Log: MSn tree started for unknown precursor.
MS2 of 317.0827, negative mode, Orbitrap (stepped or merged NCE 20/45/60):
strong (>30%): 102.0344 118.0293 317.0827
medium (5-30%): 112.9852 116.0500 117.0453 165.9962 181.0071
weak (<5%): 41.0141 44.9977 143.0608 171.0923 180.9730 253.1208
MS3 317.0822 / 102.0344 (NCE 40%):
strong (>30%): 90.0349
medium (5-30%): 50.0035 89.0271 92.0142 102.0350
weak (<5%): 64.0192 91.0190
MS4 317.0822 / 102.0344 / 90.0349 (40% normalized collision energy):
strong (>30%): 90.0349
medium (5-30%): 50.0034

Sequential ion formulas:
C13H13N6O2S-, minus C6H9N5O2S gives C7H4N-, minus C gives C6H4N-
Q: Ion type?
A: [M-H]-
Q: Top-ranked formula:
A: C13H14N6O2S
Q: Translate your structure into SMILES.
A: C1Cc2nnnn2CCC1NS(=O)(=O)c1ccc(C#N)cc1
